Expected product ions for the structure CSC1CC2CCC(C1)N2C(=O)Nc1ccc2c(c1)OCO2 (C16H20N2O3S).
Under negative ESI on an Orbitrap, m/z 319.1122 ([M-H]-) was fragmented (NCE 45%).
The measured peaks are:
> 30 %:
46.9955; 132.0084; 134.0240
5–30 %:
136.0395; 162.0192; 290.1094; 319.1115
